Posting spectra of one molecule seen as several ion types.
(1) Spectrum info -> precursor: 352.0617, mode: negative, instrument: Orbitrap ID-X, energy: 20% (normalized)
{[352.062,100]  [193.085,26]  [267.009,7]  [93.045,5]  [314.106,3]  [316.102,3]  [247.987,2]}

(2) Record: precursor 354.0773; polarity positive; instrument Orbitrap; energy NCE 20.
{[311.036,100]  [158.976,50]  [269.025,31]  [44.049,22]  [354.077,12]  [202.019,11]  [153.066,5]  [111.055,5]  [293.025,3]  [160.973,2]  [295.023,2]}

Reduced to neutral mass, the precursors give 353.0690 from 352.0617 as [M-H]-; 353.0700 from 354.0773 as [M+H]+.
Formula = C16H17Cl2N3O2
Fragments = from the [M-H]- precursor, 267.009 C12H9Cl2N2O-, 193.085 C9H11N3O2-, 93.045 C5H5N2-
Smiles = CC(N)CC(=O)Nc1ccc(=O)n(Cc2ccc(Cl)c(Cl)c2)c1
